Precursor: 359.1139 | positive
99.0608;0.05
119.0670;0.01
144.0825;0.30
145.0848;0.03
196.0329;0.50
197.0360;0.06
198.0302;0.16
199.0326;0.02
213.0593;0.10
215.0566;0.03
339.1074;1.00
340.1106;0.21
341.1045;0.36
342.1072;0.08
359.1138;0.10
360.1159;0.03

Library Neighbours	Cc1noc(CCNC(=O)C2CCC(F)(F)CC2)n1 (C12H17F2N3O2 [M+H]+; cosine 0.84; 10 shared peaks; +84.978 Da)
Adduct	[M+H]+
Candidate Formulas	C12H16ClFN8O2 (-0.7 ppm), C12H24ClN2O6P (+1.6 ppm), C17H18ClF3N2O (+1.8 ppm), C12H23FN2O5S2 (+9.4 ppm); 106 CHNOPSFCl formulas within 10 ppm
Formula	C17H18ClF3N2O
Fragments	339.1074 C17H18ClF2N2O+, 213.0593 C10H11ClFN2+, 196.0329 C10H8ClFN+, 144.0825 C7H11FNO+, 99.0608 C6H8F+
Rdbe	8
Smiles	O=C(NCCc1c[nH]c2cc(F)c(Cl)cc12)C1CCCC(F)(F)C1
Instrument	Bruker timsTOF Pro 2
Collision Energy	20 eV
Ccs	175.1
